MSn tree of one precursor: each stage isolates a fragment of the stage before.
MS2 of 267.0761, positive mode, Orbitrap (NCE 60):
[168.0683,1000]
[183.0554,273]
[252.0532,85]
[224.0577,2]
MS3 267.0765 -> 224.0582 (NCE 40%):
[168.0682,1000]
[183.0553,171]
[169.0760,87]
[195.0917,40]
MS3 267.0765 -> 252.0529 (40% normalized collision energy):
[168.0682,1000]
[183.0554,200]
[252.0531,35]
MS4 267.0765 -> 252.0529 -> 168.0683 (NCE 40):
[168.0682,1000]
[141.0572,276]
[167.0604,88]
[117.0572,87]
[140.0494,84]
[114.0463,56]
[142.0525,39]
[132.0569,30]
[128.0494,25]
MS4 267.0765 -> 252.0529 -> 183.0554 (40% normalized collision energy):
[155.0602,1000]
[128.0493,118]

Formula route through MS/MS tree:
C15H11N2O3+ -(C2H3O)-> C13H8N2O2+
C15H11N2O3+ -(CH3)-> C14H8N2O3+
Adduct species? [M+H]+
Which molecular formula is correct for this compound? C15H10N2O3
Can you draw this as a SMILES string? COc1c(O)c(=O)n2c3ccccc3c3ccnc1c32
So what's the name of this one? Nigakinone
Which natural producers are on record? Picrasma quassioides, Quassia amara and 1 more
